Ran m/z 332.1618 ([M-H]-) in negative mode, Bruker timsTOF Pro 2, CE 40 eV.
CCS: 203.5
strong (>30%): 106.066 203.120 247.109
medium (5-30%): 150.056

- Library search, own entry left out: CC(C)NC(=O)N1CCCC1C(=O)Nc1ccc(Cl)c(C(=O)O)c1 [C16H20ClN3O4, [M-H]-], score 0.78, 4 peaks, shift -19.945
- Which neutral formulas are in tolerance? C17H23N3O4 (+0.7 ppm), C10H20F5N7 (-2.9 ppm), C13H27F3NO3P (+3.0 ppm), C17H24ClN5 (-8.8 ppm); 32 CHNOPSFCl formulas within 10 ppm
- Suggest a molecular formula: C17H23N3O4
- Which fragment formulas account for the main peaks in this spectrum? 247.109 C13H15N2O3-, 203.120 C12H15N2O-, 150.056 C8H8NO2-, 106.066 C7H8N-
- Putative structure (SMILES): Cc1cc(NC(=O)C2CCCN2C(=O)NC(C)C)ccc1C(=O)O
